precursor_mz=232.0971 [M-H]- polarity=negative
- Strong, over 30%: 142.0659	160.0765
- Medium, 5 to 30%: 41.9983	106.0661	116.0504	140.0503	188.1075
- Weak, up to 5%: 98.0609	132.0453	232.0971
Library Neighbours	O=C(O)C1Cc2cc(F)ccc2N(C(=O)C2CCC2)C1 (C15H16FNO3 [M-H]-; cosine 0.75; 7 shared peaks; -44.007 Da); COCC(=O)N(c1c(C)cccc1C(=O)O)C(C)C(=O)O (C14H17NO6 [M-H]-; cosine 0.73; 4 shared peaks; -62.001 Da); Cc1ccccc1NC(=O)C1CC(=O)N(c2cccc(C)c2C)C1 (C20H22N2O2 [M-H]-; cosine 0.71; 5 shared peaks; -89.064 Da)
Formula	C13H15NO3
Name	3-[(cyclobutylcarbonyl)amino]-4-methylbenzoic acid
Smiles	Cc1ccc(C(=O)O)cc1NC(=O)C1CCC1
Instrument	Orbitrap ID-X, MSn scans merged into one pseudo-MS2
Collision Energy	stepped or merged NCE 20/30/40/60
